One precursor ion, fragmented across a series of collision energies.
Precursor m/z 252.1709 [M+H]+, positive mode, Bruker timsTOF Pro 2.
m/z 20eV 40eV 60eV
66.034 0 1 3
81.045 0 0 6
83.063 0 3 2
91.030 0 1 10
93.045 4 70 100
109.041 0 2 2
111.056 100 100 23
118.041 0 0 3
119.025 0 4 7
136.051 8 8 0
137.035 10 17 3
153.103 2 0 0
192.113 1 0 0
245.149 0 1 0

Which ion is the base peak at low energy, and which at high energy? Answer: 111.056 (C5H7N2O+) and 93.045 (C5H5N2+), respectively.
1. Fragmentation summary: 137.035 C6H5N2O2+; 111.056 C5H7N2O+; 93.045 C5H5N2+; 91.030 C5H3N2+
2. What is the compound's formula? C13H21N3O2
3. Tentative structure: CC(C)Oc1ncccc1NC(=O)NC(C)(C)C
